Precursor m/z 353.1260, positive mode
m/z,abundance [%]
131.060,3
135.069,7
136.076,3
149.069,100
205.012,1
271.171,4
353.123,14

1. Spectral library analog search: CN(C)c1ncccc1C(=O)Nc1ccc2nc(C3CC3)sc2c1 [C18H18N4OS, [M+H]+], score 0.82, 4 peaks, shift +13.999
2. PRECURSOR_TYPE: [M+Na]+
3. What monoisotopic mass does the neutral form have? 330.1362
4. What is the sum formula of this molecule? C13H22N4O4S
5. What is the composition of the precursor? C13H22N4NaO4S+
6. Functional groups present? amide, methoxy, sulfonamide, pyrrolidine, pyrazole
7. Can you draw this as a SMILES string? CCn1cc(S(=O)(=O)N2CCCC2(COC)C(=O)NC)cn1
8. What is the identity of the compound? 1-[(1-ethyl-1H-pyrazol-4-yl)sulfonyl]-2-(methoxymethyl)-N-methylpyrrolidine-2-carboxamide
9. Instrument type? Bruker timsTOF Pro 2
10. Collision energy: 40 eV
11. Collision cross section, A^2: 180.9
